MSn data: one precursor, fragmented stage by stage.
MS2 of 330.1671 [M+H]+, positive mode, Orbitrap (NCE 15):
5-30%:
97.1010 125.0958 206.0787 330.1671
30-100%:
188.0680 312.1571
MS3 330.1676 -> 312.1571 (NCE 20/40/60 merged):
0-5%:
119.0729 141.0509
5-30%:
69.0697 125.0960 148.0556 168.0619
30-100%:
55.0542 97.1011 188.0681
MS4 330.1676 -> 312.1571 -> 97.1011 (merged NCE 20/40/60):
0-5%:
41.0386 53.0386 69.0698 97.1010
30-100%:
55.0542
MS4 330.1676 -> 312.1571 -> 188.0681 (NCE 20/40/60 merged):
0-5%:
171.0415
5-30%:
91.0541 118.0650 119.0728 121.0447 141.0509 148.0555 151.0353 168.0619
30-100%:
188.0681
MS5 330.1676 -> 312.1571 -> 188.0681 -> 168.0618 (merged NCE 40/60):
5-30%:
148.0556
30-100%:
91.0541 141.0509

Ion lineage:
C17H23F3NO2+ -(H2O)-> C17H21F3NO+ -(C10H8F3NO)-> C7H13+
C17H23F3NO2+ -(H2O)-> C17H21F3NO+ -(C8H12O)-> C9H9F3N+ -(FH)-> C9H8F2N+
- State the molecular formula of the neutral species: C17H22F3NO2
- Assigned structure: C1(CC(=O)NCC(O)c2ccc(C(F)(F)F)cc2)CCCCC1
